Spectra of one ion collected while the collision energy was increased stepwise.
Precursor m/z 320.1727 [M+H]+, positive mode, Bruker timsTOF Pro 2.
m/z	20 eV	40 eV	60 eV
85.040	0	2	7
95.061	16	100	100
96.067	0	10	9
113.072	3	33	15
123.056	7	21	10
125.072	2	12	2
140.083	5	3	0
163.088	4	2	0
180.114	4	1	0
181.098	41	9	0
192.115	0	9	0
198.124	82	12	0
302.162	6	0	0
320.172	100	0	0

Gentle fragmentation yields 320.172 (C15H22N5O3+) as the main ion, while stronger fragmentation makes 95.061 (C5H7N2+) the main ion.
Elemental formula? C15H21N5O3. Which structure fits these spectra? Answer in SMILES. CCn1cc(OC2COCC2NC(=O)Cc2cnn(C)c2)cn1.
